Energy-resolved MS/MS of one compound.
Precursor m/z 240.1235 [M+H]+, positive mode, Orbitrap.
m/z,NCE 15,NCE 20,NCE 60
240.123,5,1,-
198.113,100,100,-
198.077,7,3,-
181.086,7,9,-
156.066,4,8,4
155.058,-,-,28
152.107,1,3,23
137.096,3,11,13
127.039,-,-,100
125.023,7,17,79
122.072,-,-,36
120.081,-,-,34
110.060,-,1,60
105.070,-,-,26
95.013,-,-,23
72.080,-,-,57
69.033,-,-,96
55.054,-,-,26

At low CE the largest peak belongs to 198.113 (C10H16NO3+); by high CE, 127.039 (C6H7O3+) is largest.
formula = C12H17NO4
class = Pyranones and derivatives
name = Campyrone C
smiles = COc1cc(C(NC(C)=O)C(C)C)oc(=O)c1
reported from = Aspergillus niger
